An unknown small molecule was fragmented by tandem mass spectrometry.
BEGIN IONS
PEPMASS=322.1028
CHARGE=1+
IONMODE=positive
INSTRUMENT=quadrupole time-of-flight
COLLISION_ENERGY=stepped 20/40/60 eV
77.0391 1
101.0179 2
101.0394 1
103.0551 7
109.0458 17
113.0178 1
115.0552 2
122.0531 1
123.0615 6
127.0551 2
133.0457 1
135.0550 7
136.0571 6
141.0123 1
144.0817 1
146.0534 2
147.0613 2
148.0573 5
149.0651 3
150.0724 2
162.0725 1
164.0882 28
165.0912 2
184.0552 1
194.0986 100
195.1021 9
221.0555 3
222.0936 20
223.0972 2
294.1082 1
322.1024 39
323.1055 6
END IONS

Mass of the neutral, [M+H]+ basis: 322.1028 - 1.0073 = 321.0955 Da
63 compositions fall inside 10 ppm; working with C15H16FN3O2S (+2.5 ppm; RDBE 9).
Formulas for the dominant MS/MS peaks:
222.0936 C12H13FNO2+, loss of C3H4N2S
194.0986 C11H13FNO+, loss of C4H4N2OS
164.0882 C10H11FN+, loss of C5H6N2O2S
136.0571 C8H7FN+, loss of C7H10N2O2S
109.0458 C7H6F+, loss of C8H11N3O2S; fluorobenzyl
Cleaved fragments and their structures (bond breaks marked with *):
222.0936 *C(=O)CN1CCOC(c2ccccc2F)C1
194.0986 *CN1CCOC(c2ccccc2F)C1
109.0458 *C(*)c1ccccc1F
Compound: O=C(CN1CCOC(c2ccccc2F)C1)Nc1nccs1; Formula: C15H16FN3O2S
Closely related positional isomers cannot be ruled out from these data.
